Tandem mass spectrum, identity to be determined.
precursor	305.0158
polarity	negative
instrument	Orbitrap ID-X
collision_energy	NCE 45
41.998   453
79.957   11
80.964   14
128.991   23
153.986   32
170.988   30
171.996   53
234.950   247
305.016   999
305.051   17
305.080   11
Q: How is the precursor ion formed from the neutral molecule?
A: [M-H]-
Q: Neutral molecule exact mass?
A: 306.0241
Q: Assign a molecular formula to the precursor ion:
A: C11H11ClFN2O3S-
Q: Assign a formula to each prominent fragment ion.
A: 41.998 CNO-
Q: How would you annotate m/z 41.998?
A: CNO-
Q: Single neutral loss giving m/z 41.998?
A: C10H11ClFNO2S
Q: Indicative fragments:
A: 41.998 = cyanate
Q: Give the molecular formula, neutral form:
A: C11H12ClFN2O3S
Q: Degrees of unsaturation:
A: 6
Q: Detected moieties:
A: amide; sulfonamide; benzene ring; pyrrolidine; aryl fluoride; aryl chloride
Q: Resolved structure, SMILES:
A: O=C(NS(=O)(=O)N1CCCC1)c1ccc(F)c(Cl)c1
